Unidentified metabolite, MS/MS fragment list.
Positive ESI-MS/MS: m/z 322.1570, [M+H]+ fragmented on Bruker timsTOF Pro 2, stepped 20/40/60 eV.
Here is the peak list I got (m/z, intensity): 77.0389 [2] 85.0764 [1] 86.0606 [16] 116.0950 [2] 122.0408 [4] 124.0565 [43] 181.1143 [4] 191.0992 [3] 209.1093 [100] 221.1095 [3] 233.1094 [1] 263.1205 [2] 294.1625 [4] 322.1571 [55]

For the [M+H]+ case the neutral comes to 322.1570 - 1.0073 = 321.1497 Da.
Formula: C16H20FN3O3, +2.7 ppm, RDBE 8 (one of 35 candidates at 10 ppm).
Fragment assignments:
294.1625 C15H21FN3O2+, loss of carbon monoxide (CO)
209.1093 C11H14FN2O+, loss of C5H7NO2
191.0992 C11H12FN2+, loss of C5H9NO3
181.1143 C10H14FN2+, loss of C6H7NO3
124.0565 C7H7FN+, loss of C9H14N2O3
122.0408 C7H5FN+, loss of C9H16N2O3
86.0606 C4H8NO+, loss of C12H13FN2O2
Note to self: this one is N(C)(C(=O)C1CNCCO1)C1CCN(c2ccccc2F)C1=O, C16H20FN3O3.
